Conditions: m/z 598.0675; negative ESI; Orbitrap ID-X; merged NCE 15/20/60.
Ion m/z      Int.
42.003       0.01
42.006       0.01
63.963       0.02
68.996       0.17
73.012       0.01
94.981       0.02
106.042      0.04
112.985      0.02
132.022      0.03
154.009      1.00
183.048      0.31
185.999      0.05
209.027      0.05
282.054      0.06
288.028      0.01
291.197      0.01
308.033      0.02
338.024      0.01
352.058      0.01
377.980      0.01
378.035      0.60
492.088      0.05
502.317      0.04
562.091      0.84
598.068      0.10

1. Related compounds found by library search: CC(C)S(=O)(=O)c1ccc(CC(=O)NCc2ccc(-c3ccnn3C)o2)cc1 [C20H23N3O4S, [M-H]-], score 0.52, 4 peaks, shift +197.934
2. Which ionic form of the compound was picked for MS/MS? [M+Cl]-
3. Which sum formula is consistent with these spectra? C25H20F7NO4S
4. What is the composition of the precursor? C25H20ClF7NO4S-
5. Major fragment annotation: 562.091 C25H19F7NO4S-, 183.048 C9H11O2S-, 68.996 CF3-
6. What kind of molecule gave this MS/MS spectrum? Benzenoids > Benzene and substituted derivatives > Biphenyls and derivatives
7. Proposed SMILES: CCS(=O)(=O)c1ccc(CC(=O)Nc2ccc(-c3ccc(C(O)(C(F)(F)F)C(F)(F)F)cc3F)cc2)cc1
